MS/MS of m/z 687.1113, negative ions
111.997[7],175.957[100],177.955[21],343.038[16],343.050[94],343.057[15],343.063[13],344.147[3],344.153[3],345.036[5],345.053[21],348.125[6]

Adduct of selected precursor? [2M-H]-
Which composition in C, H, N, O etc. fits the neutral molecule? C14H17ClN2O4S
Assigned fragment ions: 175.957 C5H3ClNO2S-, 111.997 C5H3ClN-
Substance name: 1-[(5-chloropyridin-3-yl)sulfonyl]-octahydro-1H-indole-2-carboxylic acid
Candidate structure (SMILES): O=C(O)C1CC2CCCCC2N1S(=O)(=O)c1cncc(Cl)c1
Instrument: Bruker timsTOF Pro 2
Which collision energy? 40 eV
CCS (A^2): 252.2
